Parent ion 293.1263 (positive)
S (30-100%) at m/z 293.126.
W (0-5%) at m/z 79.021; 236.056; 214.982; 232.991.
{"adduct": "[M+Na]+", "formula": "C16H18N2O2", "rdbe": "9", "class": "Organoheterocyclic compounds > Quinolines and derivatives > Pyrroloquinolines", "np_class": "Alkaloids; Anthranilic acid alkaloids; Acridone alkaloids", "name": "Quinolactacin A", "smiles": "CCC(C)C1NC(=O)c2c1n(C)c1ccccc1c2=O", "main_family": "Trichocomaceae", "instrument": "Orbitrap ID-X", "collision_energy": "20% (normalized)"}
